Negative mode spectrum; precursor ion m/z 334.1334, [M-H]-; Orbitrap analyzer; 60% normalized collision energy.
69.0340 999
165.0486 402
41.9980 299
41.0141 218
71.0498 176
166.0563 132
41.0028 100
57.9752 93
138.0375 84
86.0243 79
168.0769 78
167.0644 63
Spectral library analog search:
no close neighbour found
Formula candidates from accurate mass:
C15H21N5O2S (-2.7 ppm), C16H27Cl2NO2 (-3.6 ppm), C12H23Cl2N7 (+4.4 ppm); 25 CHNOPSFCl formulas within 5 ppm
Predicted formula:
C15H21N5O2S
Major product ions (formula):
71.0498 C4H7O-, 69.0340 C4H5O-, 41.9980 CNO-
Structure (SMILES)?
NC(=O)C1(O)CCN(c2nn3cc(C4CCCC4)nc3s2)CC1
